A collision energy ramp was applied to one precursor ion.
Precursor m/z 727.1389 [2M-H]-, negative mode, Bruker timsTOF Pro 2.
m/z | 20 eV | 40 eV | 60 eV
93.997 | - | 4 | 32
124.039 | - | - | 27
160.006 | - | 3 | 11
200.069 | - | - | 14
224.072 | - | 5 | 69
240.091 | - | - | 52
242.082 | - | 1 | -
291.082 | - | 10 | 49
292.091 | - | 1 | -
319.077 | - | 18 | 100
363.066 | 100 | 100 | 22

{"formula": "C16H16N2O6S", "smiles": "c1(S(=O)(=O)NC)ccc(C(=O)N2Cc3ccccc3CC2C(=O)O)o1"}
